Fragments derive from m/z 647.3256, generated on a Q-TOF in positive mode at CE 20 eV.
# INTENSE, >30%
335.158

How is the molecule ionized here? [2M+Na]+
Determine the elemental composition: C15H24N2O5
Assigned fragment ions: 335.158 C15H24N2NaO5+
